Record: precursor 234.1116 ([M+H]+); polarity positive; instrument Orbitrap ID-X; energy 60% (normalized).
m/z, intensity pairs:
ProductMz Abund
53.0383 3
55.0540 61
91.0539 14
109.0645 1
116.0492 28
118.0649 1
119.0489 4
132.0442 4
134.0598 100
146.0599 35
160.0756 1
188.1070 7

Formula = C13H15NO3
Class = Carboxylic acids and derivatives
Smiles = CC(C)C(C(=O)O)N1Cc2ccccc2C1=O
Name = (2R)-3-methyl-2-(1-oxo-2,3-dihydro-1H-isoindol-2-yl)butanoic acid
